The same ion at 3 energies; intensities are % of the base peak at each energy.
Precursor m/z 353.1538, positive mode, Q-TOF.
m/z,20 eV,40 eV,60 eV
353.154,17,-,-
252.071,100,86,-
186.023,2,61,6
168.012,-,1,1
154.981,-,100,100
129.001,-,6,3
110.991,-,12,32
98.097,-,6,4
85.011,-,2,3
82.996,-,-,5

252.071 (C12H14NO3S+) dominates at low energy and 154.981 (C6H3O3S+) at high energy.
In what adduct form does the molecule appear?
[M+H]+
Provide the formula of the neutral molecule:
C17H24N2O4S
Best-matching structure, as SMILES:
COC1CCN(C2CCCC2N(C)C(=O)c2ccc(C(=O)O)s2)C1
